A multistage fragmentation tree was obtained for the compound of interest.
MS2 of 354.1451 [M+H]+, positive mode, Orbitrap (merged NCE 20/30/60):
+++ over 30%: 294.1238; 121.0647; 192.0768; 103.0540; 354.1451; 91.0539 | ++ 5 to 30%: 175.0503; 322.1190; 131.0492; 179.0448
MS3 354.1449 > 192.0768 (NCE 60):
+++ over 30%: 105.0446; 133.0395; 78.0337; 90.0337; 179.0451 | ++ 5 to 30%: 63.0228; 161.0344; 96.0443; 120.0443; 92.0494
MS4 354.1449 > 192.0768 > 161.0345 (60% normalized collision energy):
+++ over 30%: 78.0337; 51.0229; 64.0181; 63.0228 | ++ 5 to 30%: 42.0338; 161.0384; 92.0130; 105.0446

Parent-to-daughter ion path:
C19H20N3O4+ -(C10H10O2)-> C9H10N3O2+ -(CH5N)-> C8H5N2O2+
formula: C19H19N3O4
smiles: COC(=O)C(Cc1ccccc1)NC(=O)c1cc(C)nc2onc(C)c12
